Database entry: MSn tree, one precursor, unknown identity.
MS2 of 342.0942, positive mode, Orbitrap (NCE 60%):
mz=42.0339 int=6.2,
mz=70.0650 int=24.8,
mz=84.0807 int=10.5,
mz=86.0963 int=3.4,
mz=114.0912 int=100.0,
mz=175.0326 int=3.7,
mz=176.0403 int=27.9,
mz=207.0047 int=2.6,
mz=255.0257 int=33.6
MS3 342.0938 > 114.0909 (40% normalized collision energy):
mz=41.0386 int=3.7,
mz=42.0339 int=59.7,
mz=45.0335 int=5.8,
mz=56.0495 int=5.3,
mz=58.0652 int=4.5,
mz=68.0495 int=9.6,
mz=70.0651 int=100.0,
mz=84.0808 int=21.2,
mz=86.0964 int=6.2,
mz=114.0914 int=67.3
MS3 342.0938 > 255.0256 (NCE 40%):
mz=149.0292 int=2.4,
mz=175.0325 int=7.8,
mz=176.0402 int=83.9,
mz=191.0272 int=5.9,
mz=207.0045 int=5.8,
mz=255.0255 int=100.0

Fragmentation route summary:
C14H20N3O3S2+ -(C8H8N2O2S2)-> C6H12NO+
C14H20N3O3S2+ -(C4H9NO)-> C10H11N2O2S2+
1. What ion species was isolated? [M+H]+
2. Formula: C14H19N3O3S2
3. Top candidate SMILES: CS(=O)(=O)c1cccc2sc(NCCN3CCOCC3)nc12
